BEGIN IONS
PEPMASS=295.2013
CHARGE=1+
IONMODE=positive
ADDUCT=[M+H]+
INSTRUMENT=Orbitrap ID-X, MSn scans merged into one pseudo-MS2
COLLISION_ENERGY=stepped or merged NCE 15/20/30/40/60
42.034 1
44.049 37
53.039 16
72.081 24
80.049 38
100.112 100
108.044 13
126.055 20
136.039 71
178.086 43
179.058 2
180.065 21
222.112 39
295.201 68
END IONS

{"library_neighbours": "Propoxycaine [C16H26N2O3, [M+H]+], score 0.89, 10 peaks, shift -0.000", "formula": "C16H26N2O3", "fragments": "222.112 C12H16NO3+; 180.065 C9H10NO3+; 178.086 C10H12NO2+; 136.039 C7H6NO2+; 100.112 C6H14N+; 80.049 C5H6N+; 72.081 C4H10N+; 44.049 C2H6N+", "neutral_losses": "C4H11N (diethylamine) to 222.112", "smiles": "CCCOc1ccc(C(=O)OCCN(CC)CC)cc1N", "name": "proparacaine"}
